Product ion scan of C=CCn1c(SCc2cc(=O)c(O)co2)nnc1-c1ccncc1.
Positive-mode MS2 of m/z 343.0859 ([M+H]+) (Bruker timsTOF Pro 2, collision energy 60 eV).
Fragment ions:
105.045 999
203.039 444
149.017 106
79.042 80
119.061 78
133.078 59
217.053 55
160.086 54
156.068 42
130.065 37
205.035 37
78.034 36
157.076 35
132.081 34
131.060 33
163.034 30
CCS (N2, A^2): 179.0
